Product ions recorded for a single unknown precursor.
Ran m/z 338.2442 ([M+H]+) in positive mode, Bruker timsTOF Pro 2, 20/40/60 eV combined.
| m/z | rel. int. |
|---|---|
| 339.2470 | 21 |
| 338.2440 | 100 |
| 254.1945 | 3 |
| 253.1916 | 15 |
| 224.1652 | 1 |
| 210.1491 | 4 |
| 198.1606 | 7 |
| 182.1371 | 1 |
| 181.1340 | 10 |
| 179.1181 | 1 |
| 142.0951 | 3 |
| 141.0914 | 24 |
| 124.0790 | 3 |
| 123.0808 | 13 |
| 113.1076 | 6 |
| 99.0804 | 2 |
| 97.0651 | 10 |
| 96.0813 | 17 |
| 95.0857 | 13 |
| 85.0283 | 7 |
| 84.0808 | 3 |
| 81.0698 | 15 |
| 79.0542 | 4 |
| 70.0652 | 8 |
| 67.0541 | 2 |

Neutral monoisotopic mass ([M+H]+): 338.2442 - 1.0073 = 337.2369 Da
10 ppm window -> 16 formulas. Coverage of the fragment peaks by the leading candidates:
C18H31N3O3 +1.1 ppm, 84%
C12H32N7O2P +4.2 ppm, 68%
C11H28FN9O2 +5.7 ppm, 70%
Most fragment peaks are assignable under C18H31N3O3, so it is kept (+1.1 ppm, RDBE 5).
Here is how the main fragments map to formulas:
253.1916 C14H25N2O2+, loss of C4H7NO
141.0914 C8H13O2+, loss of C10H19N3O
96.0813 C6H10N+, loss of C12H22N2O3
95.0857 C7H11+, loss of C11H21N3O3
81.0698 C6H9+, loss of C12H23N3O3
Fragment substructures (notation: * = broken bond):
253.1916 *CN1CCC(NC(=O)CCC2CCCCO2)CC1
141.0914 *C(=O)CCC1CCCCO1
96.0813 *CN1CCC(*)CC1
Matched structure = N-{1-[(cyclopropylcarbamoyl)methyl]piperidin-4-yl}-3-(oxan-2-yl)propanamide, C18H31N3O3, C1CCC(CCC(=O)NC2CCN(CC(=O)NC3CC3)CC2)OC1
